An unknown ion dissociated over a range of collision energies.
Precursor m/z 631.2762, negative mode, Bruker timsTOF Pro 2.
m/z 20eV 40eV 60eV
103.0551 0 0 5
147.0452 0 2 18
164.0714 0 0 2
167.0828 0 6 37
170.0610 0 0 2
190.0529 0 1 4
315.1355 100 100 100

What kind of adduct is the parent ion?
[2M-H]-
Annotate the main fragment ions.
315.1355 C17H19N2O4-; 167.0828 C8H11N2O2-; 147.0452 C9H7O2-
Chemical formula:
C17H20N2O4
Assigned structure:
C(CC(=O)O)(NC(=O)c1cc(C(C)CC)no1)c1ccccc1
Proper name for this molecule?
3-{[3-(butan-2-yl)-1,2-oxazol-5-yl]formamido}-3-phenylpropanoic acid
